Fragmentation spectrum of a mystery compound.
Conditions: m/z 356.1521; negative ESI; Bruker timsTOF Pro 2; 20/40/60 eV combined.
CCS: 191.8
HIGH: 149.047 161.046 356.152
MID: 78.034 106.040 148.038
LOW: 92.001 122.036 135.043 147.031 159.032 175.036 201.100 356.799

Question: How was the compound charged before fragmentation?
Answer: [M-H]-
Question: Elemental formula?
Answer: C18H20FN5O2
Question: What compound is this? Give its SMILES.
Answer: Cc1noc2ncnc(NCC(c3ccc(F)cc3)N3CCOCC3)c12
